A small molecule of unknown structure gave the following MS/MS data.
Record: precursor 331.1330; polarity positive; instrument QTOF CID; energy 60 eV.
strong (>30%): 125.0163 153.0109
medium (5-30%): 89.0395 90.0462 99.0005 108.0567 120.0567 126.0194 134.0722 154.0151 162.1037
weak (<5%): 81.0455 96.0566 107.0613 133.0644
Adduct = [M+H]+
Fragments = 153.0109 C8H6ClO+, 125.0163 C7H6Cl+, 89.0395 C7H5+
Formula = C17H19ClN4O
Rdbe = 10
Smiles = Cc1ccc(C(=O)NC2CCCN(c3cccnn3)C2)c(Cl)c1
Name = 2-chloro-4-methyl-N-[1-(pyridazin-3-yl)piperidin-3-yl]benzamide
